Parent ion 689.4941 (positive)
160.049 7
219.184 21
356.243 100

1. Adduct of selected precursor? [2M+Na]+
2. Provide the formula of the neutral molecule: C18H31N5O
3. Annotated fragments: 356.243 C18H31N5NaO+; 219.184 C12H24N2Na+; 160.049 C8H6N3O+
4. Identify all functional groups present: tertiary amine, urea, pyrazole
5. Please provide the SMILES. O=C(NCCn1cccn1)N1CCCN(CC2CCCCC2)CC1
6. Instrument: Bruker timsTOF Pro 2
7. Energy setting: 20/40/60 eV combined
8. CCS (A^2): 268.9
